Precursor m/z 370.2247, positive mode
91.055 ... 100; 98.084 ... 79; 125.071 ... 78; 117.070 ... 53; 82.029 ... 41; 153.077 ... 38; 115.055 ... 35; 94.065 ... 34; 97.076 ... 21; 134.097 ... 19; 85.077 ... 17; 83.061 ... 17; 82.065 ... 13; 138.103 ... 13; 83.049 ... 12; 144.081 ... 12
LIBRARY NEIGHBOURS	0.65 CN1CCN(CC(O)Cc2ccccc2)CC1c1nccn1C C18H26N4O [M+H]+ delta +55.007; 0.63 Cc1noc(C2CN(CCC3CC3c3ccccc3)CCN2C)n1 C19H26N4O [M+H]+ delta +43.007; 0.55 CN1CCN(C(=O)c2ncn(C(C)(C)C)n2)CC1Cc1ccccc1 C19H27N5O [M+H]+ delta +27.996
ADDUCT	[M+H]+
NEUTRAL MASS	369.2165
CANDIDATE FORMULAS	C20H27N5O2 (+2.6 ppm), C12H32ClN9S (-4.2 ppm), C16H33ClFN3O3 (-5.5 ppm); 34 CHNOPSFCl formulas within 10 ppm
FORMULA	C20H27N5O2
PRECURSOR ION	C20H28N5O2+
SMILES	CN1CCN(C(=O)c2cn(C3CCOCC3)nn2)CC1Cc1ccccc1
NAME	2-benzyl-1-methyl-4-[1-(oxan-4-yl)-1H-1,2,3-triazole-4-carbonyl]piperazine
INSTRUMENT	Bruker timsTOF Pro 2
COLLISION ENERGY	60 eV
CCS	196.8
